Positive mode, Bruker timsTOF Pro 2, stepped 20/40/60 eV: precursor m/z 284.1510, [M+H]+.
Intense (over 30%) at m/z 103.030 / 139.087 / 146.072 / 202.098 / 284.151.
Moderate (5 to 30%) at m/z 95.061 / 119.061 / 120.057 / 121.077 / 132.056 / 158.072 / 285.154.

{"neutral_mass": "283.1433", "formula": "C15H17N5O", "fragments": "202.098 C11H12N3O+; 158.072 C9H8N3+; 146.072 C8H8N3+; 139.087 C7H11N2O+; 103.030 C6H3N2+", "smiles": "Cc1cnn(CC2CN(c3cc(C#N)ccn3)CCO2)c1"}
